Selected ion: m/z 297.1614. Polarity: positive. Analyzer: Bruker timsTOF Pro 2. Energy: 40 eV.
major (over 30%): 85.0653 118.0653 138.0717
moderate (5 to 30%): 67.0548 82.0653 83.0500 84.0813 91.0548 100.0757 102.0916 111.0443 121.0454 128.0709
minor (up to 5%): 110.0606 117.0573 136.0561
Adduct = [M+H]+
Formula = C15H21FN2O3
Smiles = COC(CNC(=O)N1CCCC1CO)c1ccc(F)cc1
Name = N-[2-(4-fluorophenyl)-2-methoxyethyl]-2-(hydroxymethyl)pyrrolidine-1-carboxamide
